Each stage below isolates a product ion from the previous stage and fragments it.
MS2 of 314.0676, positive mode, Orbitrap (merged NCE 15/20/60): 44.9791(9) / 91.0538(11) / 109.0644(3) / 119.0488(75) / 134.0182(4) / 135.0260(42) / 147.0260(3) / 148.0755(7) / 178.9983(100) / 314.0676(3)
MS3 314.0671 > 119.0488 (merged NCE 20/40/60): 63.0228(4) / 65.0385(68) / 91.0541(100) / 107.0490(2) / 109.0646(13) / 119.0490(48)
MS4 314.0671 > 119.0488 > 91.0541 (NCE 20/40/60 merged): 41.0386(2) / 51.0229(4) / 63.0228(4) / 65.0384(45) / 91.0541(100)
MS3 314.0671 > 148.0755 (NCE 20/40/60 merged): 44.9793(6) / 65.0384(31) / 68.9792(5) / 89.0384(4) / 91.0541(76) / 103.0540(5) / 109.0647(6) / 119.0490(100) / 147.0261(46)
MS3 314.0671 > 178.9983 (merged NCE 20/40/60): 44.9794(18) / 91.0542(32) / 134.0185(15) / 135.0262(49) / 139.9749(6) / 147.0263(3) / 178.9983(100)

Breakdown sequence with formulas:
C17H16NOS2+ -(C9H9NS2)-> C8H7O+ -(CO)-> C7H7+
C17H16NOS2+ -(C8H6S2)-> C9H10NO+
C17H16NOS2+ -(C8H9NO)-> C9H7S2+
Adduct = [M+H]+
Formula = C17H15NOS2
Smiles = Cc1ccccc1C(=O)NCc1cc(-c2ccsc2)cs1
